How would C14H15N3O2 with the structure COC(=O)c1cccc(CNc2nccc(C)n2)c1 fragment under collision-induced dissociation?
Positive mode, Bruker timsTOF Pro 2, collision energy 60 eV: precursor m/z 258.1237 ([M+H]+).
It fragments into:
65.039 115
77.038 76 C6H5+
78.047 76 C6H6+
89.039 186 C7H5+
90.046 185 C7H6+
91.054 999 C7H7+
93.045 36 C5H5N2+
105.034 83 C7H5O+
106.042 37 C5H4N3+
118.042 31
119.049 178 C8H7O+
149.060 23 C9H9O2+
